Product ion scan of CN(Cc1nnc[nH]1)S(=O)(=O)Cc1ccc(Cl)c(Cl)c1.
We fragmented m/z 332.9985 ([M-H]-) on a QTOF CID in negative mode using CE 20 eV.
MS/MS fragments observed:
111.068/12.2
158.978/13.6
220.923/5.4
222.939/10.8
251.966/100.0
269.037/14.9
332.999/32.7
CCS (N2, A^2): 165.5
